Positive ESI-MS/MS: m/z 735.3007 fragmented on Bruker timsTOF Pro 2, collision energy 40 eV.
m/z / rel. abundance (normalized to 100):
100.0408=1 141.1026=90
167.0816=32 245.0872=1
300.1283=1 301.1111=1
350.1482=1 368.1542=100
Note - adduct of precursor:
[2M+H]+
Report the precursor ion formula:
C36H47Cl2F2N6O4+
Top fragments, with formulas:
167.0816 C8H11N2O2+; 141.1026 C7H13N2O+
Neutral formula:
C18H23ClFN3O2
Substructure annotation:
amide; urea; benzene ring; aryl fluoride; aryl chloride
Suggested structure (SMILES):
C(=O)(NCC(C)(C)c1cccc(Cl)c1F)N1CC(NC(=O)C2CC2)C1
